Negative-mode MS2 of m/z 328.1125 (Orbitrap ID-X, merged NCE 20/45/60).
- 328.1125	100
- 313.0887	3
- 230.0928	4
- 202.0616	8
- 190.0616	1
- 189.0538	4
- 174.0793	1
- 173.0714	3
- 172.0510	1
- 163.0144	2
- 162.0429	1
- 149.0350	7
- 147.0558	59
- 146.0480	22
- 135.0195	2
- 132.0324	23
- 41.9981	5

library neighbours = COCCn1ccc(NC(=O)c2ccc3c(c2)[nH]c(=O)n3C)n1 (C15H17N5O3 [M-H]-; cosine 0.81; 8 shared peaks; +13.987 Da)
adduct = [M-H]-
formula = C17H19N3O2S
precursor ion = C17H18N3O2S-
diagnostic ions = 41.9981 = cyanate
smiles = CC(CNC(=O)c1ccc2[nH]c(=O)n(C)c2c1)Cc1cccs1
